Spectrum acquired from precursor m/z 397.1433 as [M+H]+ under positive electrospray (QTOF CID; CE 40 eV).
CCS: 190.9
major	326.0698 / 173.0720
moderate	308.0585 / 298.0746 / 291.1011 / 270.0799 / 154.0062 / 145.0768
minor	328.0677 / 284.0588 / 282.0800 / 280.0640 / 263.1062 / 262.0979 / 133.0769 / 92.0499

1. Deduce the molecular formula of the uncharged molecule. C21H21ClN4O2
2. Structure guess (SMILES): Cc1cccn2c(=O)cc(CNc3ccc(Cl)cc3C(=O)N3CCCC3)nc12
